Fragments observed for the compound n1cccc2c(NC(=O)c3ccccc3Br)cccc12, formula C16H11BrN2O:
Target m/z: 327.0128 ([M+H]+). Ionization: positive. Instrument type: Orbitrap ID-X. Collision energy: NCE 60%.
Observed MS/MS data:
182.9450: 100% = C7H4BrO+; 144.0688: 48% = C9H8N2+; 146.0606: 44%; 94.0416: 10%; 117.0576: 8%; 118.0656: 5%; 145.0766: 4% = C9H9N2+; 171.0563: 3% = C10H7N2O+
